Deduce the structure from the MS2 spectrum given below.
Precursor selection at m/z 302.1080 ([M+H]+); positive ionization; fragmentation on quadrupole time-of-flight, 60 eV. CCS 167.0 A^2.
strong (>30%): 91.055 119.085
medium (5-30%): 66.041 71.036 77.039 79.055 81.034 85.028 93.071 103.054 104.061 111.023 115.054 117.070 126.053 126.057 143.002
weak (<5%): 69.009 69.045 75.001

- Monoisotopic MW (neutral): 301.0997
- Which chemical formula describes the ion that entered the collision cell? C14H16N5OS+
- Write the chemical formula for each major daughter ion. 119.085 C9H11+; 103.054 C8H7+; 91.055 C7H7+
- Peak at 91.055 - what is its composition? C7H7+
- If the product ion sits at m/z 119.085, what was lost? C5H5N5OS
- What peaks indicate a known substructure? 91.055 = benzyl/tropylium, 77.039 = phenyl
- What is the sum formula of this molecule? C14H15N5OS
- Rings/DBs: 10
- Please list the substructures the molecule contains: phenol, thioether, benzene ring
- Tentative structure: Cc1cccc(C(C)Sc2nnc3nc(O)c(C)nn23)c1
